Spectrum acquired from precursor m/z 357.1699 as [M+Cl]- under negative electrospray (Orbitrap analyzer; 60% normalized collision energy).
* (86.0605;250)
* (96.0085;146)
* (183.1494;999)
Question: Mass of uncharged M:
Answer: 322.2005
Question: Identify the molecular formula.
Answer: C16H26N4O3
Question: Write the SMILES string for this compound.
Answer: Cc1noc(C)c1NC(=O)N1CCCC(CNC(=O)C(C)C)C1
